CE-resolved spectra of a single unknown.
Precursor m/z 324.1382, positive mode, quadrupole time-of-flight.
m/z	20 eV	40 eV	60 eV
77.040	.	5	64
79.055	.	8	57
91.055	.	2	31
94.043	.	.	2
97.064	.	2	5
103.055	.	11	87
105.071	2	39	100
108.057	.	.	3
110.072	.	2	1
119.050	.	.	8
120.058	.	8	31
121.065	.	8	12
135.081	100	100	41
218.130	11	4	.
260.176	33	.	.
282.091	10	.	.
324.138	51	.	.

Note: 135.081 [C9H11O+] is the top peak at low CE, replaced by 105.071 [C8H9+] once the energy is high.
{"adduct": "[M+H]+", "formula": "C15H21N3O3S", "smiles": "CCCn1c(C)nnc1S(=O)(=O)CCc1ccc(OC)cc1"}
